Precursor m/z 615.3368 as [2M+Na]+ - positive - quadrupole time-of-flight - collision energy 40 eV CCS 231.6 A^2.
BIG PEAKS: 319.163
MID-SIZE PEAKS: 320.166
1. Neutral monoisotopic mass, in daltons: 296.1736
2. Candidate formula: C15H24N2O4
3. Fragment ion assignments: 319.163 C15H24N2NaO4+
